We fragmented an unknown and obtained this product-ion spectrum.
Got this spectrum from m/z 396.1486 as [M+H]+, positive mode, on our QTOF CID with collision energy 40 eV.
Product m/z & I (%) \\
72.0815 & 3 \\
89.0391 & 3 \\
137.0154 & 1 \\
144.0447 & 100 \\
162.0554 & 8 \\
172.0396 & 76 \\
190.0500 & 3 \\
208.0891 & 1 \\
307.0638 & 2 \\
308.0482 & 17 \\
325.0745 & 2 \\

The [M+H]+ assignment implies a neutral mass of 396.1486 - 1.0073 = 395.1413 Da.
Taking C22H22ClN3O2 from the 130 candidates at 10 ppm (+3.2 ppm error, RDBE 13).
Annotated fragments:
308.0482 C18H11ClNO2+, loss of C4H12N2
172.0396 C10H6NO2+, loss of C12H17ClN2
144.0447 C9H6NO+, loss of C13H17ClN2O
89.0391 C7H5+, loss of C15H18ClN3O2
The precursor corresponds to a C22H22ClN3O2 species with structure O=C(NCC(c1ccccc1Cl)N1CCCC1)c1cc2ccccc2c(=O)[nH]1.
